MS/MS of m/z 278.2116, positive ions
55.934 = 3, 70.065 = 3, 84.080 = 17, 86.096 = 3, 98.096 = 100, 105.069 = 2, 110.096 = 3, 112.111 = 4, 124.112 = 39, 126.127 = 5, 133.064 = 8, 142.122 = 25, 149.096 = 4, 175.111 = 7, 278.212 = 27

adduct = [M+H]+
neutral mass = 277.2042
formula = C17H27NO2
diagnostic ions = 84.080 = tetrahydropyridinium (piperidine type)
smiles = CCCc1ccc(OCC(O)CN2CCCCC2)cc1
instrument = Orbitrap ID-X
collision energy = NCE 45
